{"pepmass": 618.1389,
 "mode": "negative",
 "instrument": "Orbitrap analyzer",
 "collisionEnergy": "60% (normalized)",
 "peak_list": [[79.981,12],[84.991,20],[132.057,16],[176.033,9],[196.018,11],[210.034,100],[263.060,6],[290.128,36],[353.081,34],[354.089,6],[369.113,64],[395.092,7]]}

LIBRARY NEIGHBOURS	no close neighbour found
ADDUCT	[M+HCOO]-
FORMULA	C25H22F3N7O4S
FRAGMENTS	132.057 C7H6N3-; 84.991 CF3O-; 79.981 H2NO2S-
CLASS	Organic nitrogen compounds > Organonitrogen compounds > Amines
GROUPS	aniline nitrogen; sulfonamide; urea; benzene ring; pyrimidine; trifluoromethyl
SMILES	CN(c1ccc(NC(=O)Nc2ccc(OC(F)(F)F)cc2)cc1)c1ccnc(Nc2cccc(S(N)(=O)=O)c2)n1
